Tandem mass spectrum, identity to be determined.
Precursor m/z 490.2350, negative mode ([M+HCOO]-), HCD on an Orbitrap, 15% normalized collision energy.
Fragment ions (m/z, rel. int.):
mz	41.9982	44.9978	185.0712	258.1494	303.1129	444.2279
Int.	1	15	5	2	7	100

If [M+HCOO]- is correct, the neutral compound is 490.2350 - 44.9982 = 445.2368 Da.
54 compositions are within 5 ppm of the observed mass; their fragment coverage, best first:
C27H31N3O3 +0.6 ppm, 100%
C19H35N5O5S +2.0 ppm, 100%
C22H32ClN7O +2.5 ppm, 100%
Result: C27H31N3O3 (+0.6 ppm, RDBE 14). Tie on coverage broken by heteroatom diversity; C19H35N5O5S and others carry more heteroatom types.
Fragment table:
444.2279 C27H30N3O3-, loss of formic acid from the adduct (CH2O2)
303.1129 C19H15N2O2-, loss of C9H17NO3
185.0712 C11H9N2O-, loss of C17H23NO4
Fragment-to-structure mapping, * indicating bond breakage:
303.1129 *C(=O)c1ccccc1C(*)C(=O)NCCc1c[nH]c2ccccc12
185.0712 *C(=O)NCCc1c[nH]c2ccccc12
Answer: C27H31N3O3, COCCN1C(=O)c2ccccc2C(C(=O)NCCc2c[nH]c3ccccc23)C12CCCC2
Be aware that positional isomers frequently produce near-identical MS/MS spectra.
